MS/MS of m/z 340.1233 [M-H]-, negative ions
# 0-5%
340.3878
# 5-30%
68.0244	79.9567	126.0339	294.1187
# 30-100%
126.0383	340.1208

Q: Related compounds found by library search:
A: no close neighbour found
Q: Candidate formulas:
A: C17H19N5OS (-1.3 ppm), C14H20FN5O2S (-4.7 ppm), C19H17F2N3O (-9.9 ppm); 53 CHNOPSFCl formulas within 10 ppm
Q: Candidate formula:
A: C17H19N5OS
Q: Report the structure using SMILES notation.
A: c1cccc(CNC(=O)c2cnc(CCC)s2)c1Cn1cncn1
Q: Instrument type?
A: Bruker timsTOF Pro 2
Q: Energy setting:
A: stepped 20/40/60 eV
Q: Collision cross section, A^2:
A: 209.2
